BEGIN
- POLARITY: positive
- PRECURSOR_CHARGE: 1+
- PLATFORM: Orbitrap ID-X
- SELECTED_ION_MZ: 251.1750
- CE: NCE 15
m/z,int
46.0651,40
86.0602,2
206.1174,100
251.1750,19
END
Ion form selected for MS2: [M+H]+
Candidate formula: C14H22N2O2
Structural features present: tertiary amine, carbamate, benzene ring
Structure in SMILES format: c1cc(OC(=O)N(C)CC)cc(C(C)N(C)C)c1
Name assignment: rivastigmine
